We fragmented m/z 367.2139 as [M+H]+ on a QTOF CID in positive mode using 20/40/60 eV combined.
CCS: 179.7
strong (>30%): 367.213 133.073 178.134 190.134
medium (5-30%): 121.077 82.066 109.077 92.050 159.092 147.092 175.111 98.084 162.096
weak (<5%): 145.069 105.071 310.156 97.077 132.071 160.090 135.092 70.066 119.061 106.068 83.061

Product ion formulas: 190.134 C11H16N3+; 178.134 C10H16N3+; 121.077 C7H9N2+
Which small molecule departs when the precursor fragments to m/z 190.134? C10H11NO2
Write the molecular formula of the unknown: C21H26N4O2
Identify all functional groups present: amide, phenol, tertiary amine, aniline nitrogen, benzene ring, pyridine, piperazine
Canonical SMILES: N1(C)CCN(c2ncccc2CNC(=O)C2CCc3cccc(O)c32)CC1
